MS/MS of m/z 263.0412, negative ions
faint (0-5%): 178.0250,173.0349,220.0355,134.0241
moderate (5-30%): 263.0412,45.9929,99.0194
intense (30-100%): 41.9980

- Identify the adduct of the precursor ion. [M-H]-
- Candidate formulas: C6H12F3N2O4P (-0.8 ppm), C8H16ClF2O3P (-3.4 ppm), C10H8N4O5 (-3.8 ppm); 19 CHNOPSFCl formulas within 5 ppm
- Suggest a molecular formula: C10H8N4O5
- What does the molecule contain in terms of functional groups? imide, nitro, urea, furan
- Molecular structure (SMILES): O=C1CN(N=CC=Cc2ccc([N+](=O)[O-])o2)C(=O)N1
- Identity: Furagin
- Which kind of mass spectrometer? Orbitrap ID-X
- Collision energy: NCE 20%
